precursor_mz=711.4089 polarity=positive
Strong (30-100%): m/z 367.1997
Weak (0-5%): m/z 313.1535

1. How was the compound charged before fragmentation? [2M+Na]+
2. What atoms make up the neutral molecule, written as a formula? C20H28N2O3
3. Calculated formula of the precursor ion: C40H56N4NaO6+
4. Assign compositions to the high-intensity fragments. 367.1997 C20H28N2NaO3+; 313.1535 C16H22N2NaO3+
5. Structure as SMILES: C1CN(C(=O)c2ccccc2OCC2CC2)CCN1C1CCOCC1
6. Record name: 1-[2-(cyclopropylmethoxy)benzoyl]-4-(oxan-4-yl)piperazine
7. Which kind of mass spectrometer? Bruker timsTOF Pro 2
8. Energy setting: 60 eV
9. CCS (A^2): 280.2
